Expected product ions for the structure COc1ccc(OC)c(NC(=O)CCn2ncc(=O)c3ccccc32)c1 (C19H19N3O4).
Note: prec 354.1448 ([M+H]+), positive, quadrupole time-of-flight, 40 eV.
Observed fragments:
strong (>30%): 165.0427 159.0560 132.0449 147.0559 208.0974 190.0870
medium (5-30%): 178.0863 163.0632 177.0790 152.0705 166.0868 175.0635 123.0444 151.0633 154.0865 124.0764
